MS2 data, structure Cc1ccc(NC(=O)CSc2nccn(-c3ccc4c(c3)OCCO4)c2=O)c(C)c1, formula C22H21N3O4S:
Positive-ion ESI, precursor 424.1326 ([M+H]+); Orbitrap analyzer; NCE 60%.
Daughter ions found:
m/z 275.0486: 100, m/z 247.0536: 11, m/z 220.0428: 4, m/z 215.0816: 47, m/z 214.0737: 11, m/z 213.0660: 8, m/z 203.0814: 5, m/z 191.0273: 5, m/z 188.0706: 13, m/z 187.0502: 20, m/z 185.0711: 5, m/z 171.0553: 6, m/z 161.0598: 3, m/z 159.0552: 40, m/z 157.0760: 12, m/z 143.0603: 6
